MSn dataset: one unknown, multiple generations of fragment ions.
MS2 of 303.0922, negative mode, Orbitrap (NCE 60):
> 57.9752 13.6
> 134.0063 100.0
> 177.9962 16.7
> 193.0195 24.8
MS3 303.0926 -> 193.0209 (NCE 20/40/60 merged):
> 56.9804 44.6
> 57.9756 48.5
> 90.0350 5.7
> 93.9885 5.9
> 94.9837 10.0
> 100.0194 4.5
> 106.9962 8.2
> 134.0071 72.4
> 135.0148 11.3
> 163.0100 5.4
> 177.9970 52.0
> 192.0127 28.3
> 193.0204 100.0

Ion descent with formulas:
C14H15N4O2S- -(C5H8N3)-> C9H7NO2S-
By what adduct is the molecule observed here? [M-H]-. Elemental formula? C14H16N4O2S. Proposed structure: n1ccn(CCNCc2cc3cc(C(=O)OC)[nH]c3s2)c1.
